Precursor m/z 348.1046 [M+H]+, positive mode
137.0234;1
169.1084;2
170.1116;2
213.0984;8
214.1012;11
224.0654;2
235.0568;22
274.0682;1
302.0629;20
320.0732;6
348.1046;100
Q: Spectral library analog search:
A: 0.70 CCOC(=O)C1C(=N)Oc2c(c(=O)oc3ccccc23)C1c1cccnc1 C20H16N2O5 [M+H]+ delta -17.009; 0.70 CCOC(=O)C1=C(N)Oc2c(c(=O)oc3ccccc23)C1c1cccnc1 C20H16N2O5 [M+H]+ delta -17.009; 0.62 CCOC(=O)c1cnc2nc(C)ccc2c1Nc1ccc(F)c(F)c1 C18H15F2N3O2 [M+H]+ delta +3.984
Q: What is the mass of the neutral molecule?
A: 347.0969
Q: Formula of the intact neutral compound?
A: C18H15F2NO4
Q: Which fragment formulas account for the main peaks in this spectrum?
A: 320.0732 C16H12F2NO4+; 302.0629 C16H10F2NO3+; 235.0568 C13H9F2O2+
Q: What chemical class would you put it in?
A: Phenylpropanoids and polyketides / Neoflavonoids
Q: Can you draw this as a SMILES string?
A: CCOC(=O)C1=C(N)Oc2cc(O)ccc2C1c1ccc(F)cc1F
Q: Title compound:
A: ethyl 2-amino-4-(2,4-difluorophenyl)-7-hydroxy-4H-chromene-3-carboxylate
Q: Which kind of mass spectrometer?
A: Orbitrap ID-X
Q: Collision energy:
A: 20% (normalized)
